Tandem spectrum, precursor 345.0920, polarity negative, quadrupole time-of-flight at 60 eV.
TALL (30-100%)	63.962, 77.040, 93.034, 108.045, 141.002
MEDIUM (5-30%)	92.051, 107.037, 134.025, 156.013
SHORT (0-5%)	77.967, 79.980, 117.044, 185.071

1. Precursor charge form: [M-H]-
2. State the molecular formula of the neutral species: C17H18N2O4S
3. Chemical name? (2S)-1-(benzenesulfonyl)-N-(2-hydroxyphenyl)pyrrolidine-2-carboxamide
4. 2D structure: O=C(Nc1ccccc1O)C1CCCN1S(=O)(=O)c1ccccc1
